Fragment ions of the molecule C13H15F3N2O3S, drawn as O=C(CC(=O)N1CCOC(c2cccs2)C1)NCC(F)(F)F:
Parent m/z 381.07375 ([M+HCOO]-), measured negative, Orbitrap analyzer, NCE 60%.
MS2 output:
44.99778;18,
59.01343;38,
68.99533;36,
82.99571;30,
84.04509;21,
102.01574;19,
122.02199;100,
125.00630;57
